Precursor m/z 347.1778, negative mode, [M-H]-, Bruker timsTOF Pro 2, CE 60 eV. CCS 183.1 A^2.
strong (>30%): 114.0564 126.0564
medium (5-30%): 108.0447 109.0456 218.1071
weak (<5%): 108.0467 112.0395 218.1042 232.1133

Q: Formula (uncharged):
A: C19H25FN2O3
Q: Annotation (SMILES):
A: O=C(CN1CCCC1C(=O)O)NCC1(c2ccc(F)cc2)CCCC1
